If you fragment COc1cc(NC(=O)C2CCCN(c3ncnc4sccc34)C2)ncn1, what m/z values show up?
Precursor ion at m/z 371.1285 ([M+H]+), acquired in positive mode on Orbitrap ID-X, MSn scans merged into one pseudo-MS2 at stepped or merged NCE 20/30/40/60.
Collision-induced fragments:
big peaks: 246.0697 [C12H12N3OS+]
mid-size peaks: 42.0338 [C2H4N+] / 53.0385 [C4H5+] / 67.0541 [C5H7+] / 94.0650 [C6H8N+] / 126.0661 [C5H8N3O+] / 153.0115 / 218.0748 [C11H12N3S+] / 228.0591 [C12H10N3S+] / 371.1285 [C17H19N6O2S+]
small peaks: 164.0276 [C7H6N3S+] / 190.0433 [C9H8N3S+]
